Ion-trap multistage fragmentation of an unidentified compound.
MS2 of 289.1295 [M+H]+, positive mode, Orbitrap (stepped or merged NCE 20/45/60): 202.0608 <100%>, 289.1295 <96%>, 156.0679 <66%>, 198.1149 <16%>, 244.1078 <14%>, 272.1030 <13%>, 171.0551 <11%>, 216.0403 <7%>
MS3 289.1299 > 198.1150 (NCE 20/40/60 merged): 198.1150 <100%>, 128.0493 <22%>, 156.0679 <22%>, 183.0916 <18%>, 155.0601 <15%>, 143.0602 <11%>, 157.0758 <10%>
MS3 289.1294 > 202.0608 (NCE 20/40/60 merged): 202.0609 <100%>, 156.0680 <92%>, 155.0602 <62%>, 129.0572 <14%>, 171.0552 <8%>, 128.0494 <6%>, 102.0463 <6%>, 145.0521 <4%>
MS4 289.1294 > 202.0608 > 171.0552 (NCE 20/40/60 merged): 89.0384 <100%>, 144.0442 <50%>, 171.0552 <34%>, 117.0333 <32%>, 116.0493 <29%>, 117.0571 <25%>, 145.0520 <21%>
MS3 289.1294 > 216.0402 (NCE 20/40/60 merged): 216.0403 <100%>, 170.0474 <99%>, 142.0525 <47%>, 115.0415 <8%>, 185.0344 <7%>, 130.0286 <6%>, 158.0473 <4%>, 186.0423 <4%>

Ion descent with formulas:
C14H17N4O3+ -(CH3N2O3)-> C13H14N2+
C14H17N4O3+ -(C4H9NO)-> C10H8N3O2+ -(HNO)-> C10H7N2O+
Which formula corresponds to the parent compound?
C14H16N4O3
Predicted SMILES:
c12nccc(NCC(C)(C)C(N)=O)c1cccc2[N+](=O)[O-]
